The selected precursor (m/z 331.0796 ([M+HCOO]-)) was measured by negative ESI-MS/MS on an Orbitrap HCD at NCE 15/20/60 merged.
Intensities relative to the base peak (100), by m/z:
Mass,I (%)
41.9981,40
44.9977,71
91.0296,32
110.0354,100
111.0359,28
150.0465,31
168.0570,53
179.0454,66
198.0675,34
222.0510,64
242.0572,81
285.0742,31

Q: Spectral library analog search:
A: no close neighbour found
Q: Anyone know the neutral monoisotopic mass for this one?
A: 286.0826
Q: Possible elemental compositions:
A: C10H12F2N6S (+0.6 ppm), C11H20ClFO3S (+2.9 ppm), C7H13F3N6OS (-3.4 ppm), C10H20FO4PS (+3.5 ppm), C9H11FN6O4 (-4.1 ppm); 26 CHNOPSFCl formulas within 5 ppm
Q: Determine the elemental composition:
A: C9H11FN6O4
Q: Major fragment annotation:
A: 285.0742 C9H10FN6O4-; 242.0572 C9H9FN3O4-; 222.0510 C9H8N3O4-; 198.0675 C8H9FN3O2-; 150.0465 C7H5FN3-; 110.0354 C4H4N3O-; 91.0296 C5H3N2-; 41.9981 CNO-
Q: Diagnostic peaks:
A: 41.9981 = cyanate
Q: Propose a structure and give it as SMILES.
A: [N-]=[N+]=NC1(CO)OC(n2ccc(N)nc2=O)C(F)C1O
Q: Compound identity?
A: Azvudine
